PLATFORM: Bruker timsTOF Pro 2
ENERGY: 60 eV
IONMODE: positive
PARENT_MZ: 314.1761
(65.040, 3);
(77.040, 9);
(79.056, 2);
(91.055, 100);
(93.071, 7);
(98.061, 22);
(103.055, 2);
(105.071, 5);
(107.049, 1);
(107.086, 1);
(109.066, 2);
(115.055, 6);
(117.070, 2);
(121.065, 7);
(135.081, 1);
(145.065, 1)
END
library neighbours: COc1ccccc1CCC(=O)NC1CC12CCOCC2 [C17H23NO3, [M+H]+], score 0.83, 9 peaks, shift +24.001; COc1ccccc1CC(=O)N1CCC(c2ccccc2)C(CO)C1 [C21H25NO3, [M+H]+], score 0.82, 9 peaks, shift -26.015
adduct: [M+H]+
neutral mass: 313.1678
candidate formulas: C19H23NO3 (+3.3 ppm), C9H21F2N7O3 (+4.6 ppm), C14H24ClN5O (+6.0 ppm), C12H20FN7O2 (+8.2 ppm), C12H28FN3OS2 (+9.7 ppm); 25 CHNOPSFCl formulas within 10 ppm
formula: C19H23NO3
precursor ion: C19H24NO3+
fragments: 121.065 C8H9O+, 115.055 C9H7+, 105.071 C8H9+, 98.061 C5H8NO+, 93.071 C7H9+, 91.055 C7H7+, 77.040 C6H5+, 65.040 C5H5+
diagnostic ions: 77.040 = phenyl
smiles: Cc1ccc(OCCNC(=O)CCOc2cccc(C)c2)cc1
name: 3-(3-methylphenoxy)-N-[2-(4-methylphenoxy)ethyl]propanamide
